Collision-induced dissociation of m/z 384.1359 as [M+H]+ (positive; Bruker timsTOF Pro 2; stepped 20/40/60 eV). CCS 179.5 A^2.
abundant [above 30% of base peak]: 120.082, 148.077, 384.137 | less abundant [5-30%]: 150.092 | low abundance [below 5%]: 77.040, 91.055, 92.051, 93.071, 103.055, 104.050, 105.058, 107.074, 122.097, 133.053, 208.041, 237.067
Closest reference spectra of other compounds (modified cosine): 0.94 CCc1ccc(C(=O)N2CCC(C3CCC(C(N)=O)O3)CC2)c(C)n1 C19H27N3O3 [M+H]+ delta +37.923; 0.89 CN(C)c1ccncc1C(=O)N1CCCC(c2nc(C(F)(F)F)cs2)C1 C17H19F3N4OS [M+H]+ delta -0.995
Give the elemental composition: C18H20F3N3OS
Which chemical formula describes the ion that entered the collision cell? C18H21F3N3OS+
Product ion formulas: 150.092 C9H12NO+; 148.077 C9H10NO+
2D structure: CCc1ccc(C(=O)N2CCCC(c3nc(C(F)(F)F)cs3)C2)c(C)n1
Give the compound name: 6-ethyl-2-methyl-3-{3-[4-(trifluoromethyl)-1,3-thiazol-2-yl]piperidine-1-carbonyl}pyridine
